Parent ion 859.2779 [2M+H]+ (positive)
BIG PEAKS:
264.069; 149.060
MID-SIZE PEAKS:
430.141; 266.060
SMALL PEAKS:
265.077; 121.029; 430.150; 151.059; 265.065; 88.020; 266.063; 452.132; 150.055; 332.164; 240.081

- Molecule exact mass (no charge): 429.1358
- Which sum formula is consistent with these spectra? C21H23N3O5S
- Which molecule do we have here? methyl N-{4-[3-(4-ethoxybenzoyl)-1,3-thiazolidine-4-amido]phenyl}carbamate
- Identify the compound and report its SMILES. CCOc1ccc(C(=O)N2CSCC2C(=O)Nc2ccc(NC(=O)OC)cc2)cc1
- MS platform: Bruker timsTOF Pro 2
- Energy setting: stepped 20/40/60 eV
